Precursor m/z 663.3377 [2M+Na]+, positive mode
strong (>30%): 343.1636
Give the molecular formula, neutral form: C17H24N2O4. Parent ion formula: C34H48N4NaO8+. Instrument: Bruker timsTOF Pro 2. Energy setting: 60 eV. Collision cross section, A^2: 260.5.
